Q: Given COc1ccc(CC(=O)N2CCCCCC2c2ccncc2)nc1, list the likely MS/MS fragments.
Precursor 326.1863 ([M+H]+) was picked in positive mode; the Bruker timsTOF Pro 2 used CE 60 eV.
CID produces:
79.042:10 80.051:29 91.042:11 92.050:24 93.058:47 106.066:100 107.061:23 117.058:26 118.029:12 118.066:75 119.074:15 120.081:17 121.052:9 130.067:20 132.082:18 133.076:10 144.081:11 150.057:32 203.118:10
Collision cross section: 257.8
